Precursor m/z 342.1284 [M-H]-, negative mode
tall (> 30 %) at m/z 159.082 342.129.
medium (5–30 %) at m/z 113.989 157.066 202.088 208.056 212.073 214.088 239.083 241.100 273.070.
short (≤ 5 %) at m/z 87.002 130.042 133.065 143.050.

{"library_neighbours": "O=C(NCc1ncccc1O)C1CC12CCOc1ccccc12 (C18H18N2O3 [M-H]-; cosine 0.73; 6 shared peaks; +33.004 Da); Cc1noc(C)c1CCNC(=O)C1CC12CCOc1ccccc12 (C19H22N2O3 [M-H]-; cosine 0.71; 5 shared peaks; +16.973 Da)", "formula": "C18H21N3O2S", "smiles": "CC(C)c1nnc(CNC(=O)C2CC23CCOc2ccccc23)s1", "instrument": "Bruker timsTOF Pro 2", "collision_energy": "20/40/60 eV combined", "ccs": "187.3"}
